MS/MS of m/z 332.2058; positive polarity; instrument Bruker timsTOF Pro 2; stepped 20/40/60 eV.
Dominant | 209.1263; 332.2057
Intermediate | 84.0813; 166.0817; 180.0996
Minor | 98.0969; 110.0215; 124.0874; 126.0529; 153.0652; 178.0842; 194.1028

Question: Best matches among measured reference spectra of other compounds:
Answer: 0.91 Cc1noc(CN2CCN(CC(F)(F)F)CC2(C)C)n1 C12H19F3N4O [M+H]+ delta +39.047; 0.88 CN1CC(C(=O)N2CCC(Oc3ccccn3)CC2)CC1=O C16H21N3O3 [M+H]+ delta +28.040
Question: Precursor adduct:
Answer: [M+H]+
Question: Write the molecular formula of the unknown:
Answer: C15H24F3N5
Question: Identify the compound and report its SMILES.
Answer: Cn1c(CN2CCN(CC(F)(F)F)CC2(C)C)nnc1C1CC1
